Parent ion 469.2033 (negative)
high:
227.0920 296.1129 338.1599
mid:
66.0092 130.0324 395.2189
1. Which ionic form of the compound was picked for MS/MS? [M-H]-
2. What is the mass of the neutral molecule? 470.2100
3. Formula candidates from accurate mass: C15H29ClF6N8 (-0.5 ppm), C23H30N6O3S (+1.2 ppm), C22H31F5O5 (+3.0 ppm), C16H33ClFN8O3P (+4.2 ppm); 107 CHNOPSFCl formulas within 5 ppm
4. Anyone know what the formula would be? C23H30N6O3S
5. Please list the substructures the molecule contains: amide, thioether, benzene ring, pyrimidine
6. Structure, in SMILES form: CCCn1c(=O)c2ccc(C(=O)NC3CCCC3)cc2n2c(SCC(=O)NC(C)C)nnc12
7. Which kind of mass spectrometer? Orbitrap ID-X
8. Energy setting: merged NCE 20/30/60
